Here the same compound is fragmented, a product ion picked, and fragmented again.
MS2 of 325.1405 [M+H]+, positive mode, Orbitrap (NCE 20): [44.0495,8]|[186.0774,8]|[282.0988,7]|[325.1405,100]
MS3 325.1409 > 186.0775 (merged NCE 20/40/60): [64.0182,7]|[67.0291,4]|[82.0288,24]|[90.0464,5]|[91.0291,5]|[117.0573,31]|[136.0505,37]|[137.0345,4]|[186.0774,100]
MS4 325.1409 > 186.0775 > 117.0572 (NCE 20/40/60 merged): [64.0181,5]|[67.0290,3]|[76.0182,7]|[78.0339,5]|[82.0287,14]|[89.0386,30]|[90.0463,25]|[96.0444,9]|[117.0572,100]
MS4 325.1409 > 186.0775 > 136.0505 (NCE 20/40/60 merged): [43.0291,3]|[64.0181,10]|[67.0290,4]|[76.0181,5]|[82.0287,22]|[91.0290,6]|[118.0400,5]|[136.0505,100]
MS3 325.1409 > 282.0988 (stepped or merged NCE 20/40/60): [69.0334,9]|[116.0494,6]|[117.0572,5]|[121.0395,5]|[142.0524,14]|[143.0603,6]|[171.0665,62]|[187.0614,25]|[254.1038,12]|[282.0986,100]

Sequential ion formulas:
C16H17N6O2+ -(C7H9NO2)-> C9H8N5+
C16H17N6O2+ -(C2H5N)-> C14H12N5O2+
Q: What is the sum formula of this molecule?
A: C16H16N6O2
Q: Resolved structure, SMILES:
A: n1oc(C23CNCC2COC3)nc1-c1ccnc(-n2cccn2)c1
Q: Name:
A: rac-4-{5-[(3aR,6aR)-hexahydro-1H-furo[3,4-c]pyrrol-3a-yl]-1,2,4-oxadiazol-3-yl}-2-(1H-pyrazol-1-yl)pyridine
